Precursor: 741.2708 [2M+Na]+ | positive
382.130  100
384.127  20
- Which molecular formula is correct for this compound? C19H22ClN3O2
- Which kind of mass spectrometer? Bruker timsTOF Pro 2
- Which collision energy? 20 eV
- Collision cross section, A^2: 272.8
